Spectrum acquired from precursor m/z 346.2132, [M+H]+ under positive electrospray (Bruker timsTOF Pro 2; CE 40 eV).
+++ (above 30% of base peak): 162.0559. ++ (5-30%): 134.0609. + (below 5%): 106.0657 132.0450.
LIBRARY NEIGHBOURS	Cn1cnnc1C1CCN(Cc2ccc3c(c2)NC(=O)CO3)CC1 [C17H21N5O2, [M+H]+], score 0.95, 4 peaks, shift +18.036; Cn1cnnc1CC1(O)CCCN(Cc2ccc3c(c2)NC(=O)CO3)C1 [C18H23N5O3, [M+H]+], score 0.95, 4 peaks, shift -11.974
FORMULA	C19H27N3O3
RDBE	8
SMILES	CC1CN(C2CCOCC2)CCN1Cc1ccc2c(c1)NC(=O)CO2
